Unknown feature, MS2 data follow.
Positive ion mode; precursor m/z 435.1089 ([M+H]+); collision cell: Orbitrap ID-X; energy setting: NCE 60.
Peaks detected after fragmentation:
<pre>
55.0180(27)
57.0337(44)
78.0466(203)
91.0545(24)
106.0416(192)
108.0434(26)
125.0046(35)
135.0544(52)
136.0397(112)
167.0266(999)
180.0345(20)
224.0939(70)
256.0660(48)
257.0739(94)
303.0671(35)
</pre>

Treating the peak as [M+H]+ leaves a neutral of 435.1089 - 1.0073 = 434.1016 Da.
formula_candidates=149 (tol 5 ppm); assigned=C17H18N6O6S; error=+1.8 ppm; rdbe=12
How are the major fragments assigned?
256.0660 C12H10N5S+, loss of C5H9NO6
136.0397 C7H6NO2+, loss of C10H13N5O4S
106.0416 C7H6O+, loss of C10H13N6O5S
78.0466 C6H6+, loss of C11H13N6O6S
57.0337 C3H5O+, loss of C14H14N6O5S
Assigned: NBTGR / C17H18N6O6S / c1nc2c(SCc3ccc([N+](=O)[O-])cc3)nc(N)nc2n1C1OC(CO)C(O)C1O
